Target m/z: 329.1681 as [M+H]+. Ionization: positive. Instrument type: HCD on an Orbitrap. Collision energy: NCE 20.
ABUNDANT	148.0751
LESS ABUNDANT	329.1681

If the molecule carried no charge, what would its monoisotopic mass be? 328.1609. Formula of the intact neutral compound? C19H24N2OS. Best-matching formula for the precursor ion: C19H25N2OS+. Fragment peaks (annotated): 148.0751 C9H10NO+. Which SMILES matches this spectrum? CN(C)c1ccc(C(=O)NCC2(c3cccs3)CCCC2)cc1.
